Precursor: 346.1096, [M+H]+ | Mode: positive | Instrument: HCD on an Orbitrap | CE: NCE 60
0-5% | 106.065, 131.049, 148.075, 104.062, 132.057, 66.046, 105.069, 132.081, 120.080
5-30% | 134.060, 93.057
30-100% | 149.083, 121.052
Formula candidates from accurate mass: C19H12FN5O (-0.8 ppm), C13H26Cl2NO3P (-1.2 ppm), C12H24ClNO6S (+3.0 ppm), C18H19NO4S (-3.3 ppm); 38 CHNOPSFCl formulas within 5 ppm
Give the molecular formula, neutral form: C18H19NO4S
Assign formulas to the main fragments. 149.083 C9H11NO+, 134.060 C8H8NO+, 121.052 C7H7NO+, 93.057 C6H7N+
SMILES: O=S(=O)(Nc1cccc2c1OCCC2)c1ccc2c(c1)CCCO2
